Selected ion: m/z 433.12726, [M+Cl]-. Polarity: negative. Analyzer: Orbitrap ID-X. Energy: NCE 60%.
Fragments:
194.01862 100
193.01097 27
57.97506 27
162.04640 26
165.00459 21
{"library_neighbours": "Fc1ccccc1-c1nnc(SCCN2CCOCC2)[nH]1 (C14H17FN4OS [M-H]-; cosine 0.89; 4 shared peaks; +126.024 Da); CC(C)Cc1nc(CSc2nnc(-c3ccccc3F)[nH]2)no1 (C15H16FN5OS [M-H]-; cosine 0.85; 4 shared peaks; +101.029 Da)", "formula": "C21H23FN4OS", "fragments": "194.01862 C8H5FN3S-", "rdbe": "12", "smiles": "CC(CCc1ccccc1)NC(=O)C(C)Sc1n[nH]c(-c2ccccc2F)n1"}
